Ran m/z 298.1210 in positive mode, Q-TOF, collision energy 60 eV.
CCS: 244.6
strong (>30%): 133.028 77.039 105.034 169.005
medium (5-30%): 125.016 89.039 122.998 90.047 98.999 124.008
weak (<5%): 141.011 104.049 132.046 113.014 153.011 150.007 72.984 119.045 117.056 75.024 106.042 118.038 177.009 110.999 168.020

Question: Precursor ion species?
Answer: [M+H]+
Question: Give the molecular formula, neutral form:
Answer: C15H20ClNO3
Question: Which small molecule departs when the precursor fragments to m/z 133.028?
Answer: C7H16ClNO
Question: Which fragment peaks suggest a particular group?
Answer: 125.016 = chlorobenzyl, 105.034 = benzoyl, 77.039 = phenyl
Question: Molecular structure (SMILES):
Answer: C(=O)(OCC)c1cc(CNC(=O)C(C)(C)C)ccc1Cl
Question: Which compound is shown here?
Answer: ethyl 2-chloro-5-[(2,2-dimethylpropanamido)methyl]benzoate
